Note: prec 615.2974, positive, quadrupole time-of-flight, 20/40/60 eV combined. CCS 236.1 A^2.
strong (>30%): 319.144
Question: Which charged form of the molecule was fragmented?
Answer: [2M+Na]+
Question: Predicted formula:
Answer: C15H21FN2O3
